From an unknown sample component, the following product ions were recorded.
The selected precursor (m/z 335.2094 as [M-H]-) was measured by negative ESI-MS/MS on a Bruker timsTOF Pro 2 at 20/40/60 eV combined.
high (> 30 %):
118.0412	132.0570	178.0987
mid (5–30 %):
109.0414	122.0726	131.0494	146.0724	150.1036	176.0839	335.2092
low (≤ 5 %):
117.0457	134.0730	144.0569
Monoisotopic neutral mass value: 336.2161. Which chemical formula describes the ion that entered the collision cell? C17H27N4O3-. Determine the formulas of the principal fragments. 178.0987 C9H12N3O-, 132.0570 C7H6N3-, 118.0412 C6H4N3-. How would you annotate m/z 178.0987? C9H12N3O-. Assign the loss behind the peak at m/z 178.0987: C8H15NO2. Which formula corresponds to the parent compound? C17H28N4O3. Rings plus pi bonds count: 6. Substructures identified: aniline nitrogen, urea, pyridine, morpholine. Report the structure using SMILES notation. CCOCC(NC(=O)Nc1cccnc1N1CCOCC1)C(C)C.
